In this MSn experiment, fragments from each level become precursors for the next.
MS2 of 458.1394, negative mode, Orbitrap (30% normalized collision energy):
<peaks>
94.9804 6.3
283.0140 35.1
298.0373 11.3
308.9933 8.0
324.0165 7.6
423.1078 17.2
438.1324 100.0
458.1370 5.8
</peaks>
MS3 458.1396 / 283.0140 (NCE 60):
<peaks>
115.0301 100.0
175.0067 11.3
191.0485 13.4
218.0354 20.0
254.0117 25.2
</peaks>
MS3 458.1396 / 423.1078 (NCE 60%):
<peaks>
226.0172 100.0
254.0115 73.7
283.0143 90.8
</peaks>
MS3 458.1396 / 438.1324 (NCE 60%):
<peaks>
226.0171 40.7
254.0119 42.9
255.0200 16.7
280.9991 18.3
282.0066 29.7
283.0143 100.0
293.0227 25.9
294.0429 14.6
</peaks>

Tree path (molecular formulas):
C22H22ClFN5O3-, minus CH4F gives C21H18ClN5O3-
C22H22ClFN5O3-, minus FH gives C22H21ClN5O3-
ADDUCT: [M-H]-
FORMULA: C22H23ClFN5O3
SMILES: COc1cc2ncnc(Nc3cccc(Cl)c3F)c2cc1OC(=O)N1CCN(C)CC1C
